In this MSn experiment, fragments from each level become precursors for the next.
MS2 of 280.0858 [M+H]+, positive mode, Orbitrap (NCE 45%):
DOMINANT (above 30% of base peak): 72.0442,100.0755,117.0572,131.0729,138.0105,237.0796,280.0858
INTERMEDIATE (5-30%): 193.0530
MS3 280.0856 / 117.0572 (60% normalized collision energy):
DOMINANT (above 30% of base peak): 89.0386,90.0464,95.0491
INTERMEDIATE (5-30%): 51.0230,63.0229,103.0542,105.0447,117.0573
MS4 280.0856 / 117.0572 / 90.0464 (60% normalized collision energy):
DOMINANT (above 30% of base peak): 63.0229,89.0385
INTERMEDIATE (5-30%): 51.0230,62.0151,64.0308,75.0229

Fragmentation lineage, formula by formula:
C13H15ClN3O2+, minus C5H8ClN2O2 gives C8H7N+, minus CHN gives C7H6+
1. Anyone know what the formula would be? C13H14ClN3O2
2. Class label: Benzenoids > Benzene and substituted derivatives > Halobenzenes
3. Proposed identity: Imepitoin
4. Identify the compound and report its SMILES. O1CCN(C2=NC(=O)N(c3ccc(Cl)cc3)C2)CC1
